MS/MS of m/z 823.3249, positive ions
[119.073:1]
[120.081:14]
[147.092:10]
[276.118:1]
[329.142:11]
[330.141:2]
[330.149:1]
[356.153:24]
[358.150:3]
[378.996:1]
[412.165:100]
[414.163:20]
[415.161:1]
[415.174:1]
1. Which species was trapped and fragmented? [2M+H]+
2. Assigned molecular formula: C20H22ClN7O
3. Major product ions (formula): 412.165 C20H23ClN7O+, 147.092 C9H11N2+, 120.081 C8H10N+
4. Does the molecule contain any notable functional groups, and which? amide, benzene ring, piperidine, aryl chloride
5. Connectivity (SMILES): Cc1c(Cl)ccc2c1N(C(=O)C1CCN(c3ccc4nnnn4n3)CC1)CCC2
6. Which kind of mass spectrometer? Bruker timsTOF Pro 2
7. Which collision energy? 20/40/60 eV combined
8. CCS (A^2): 283.0
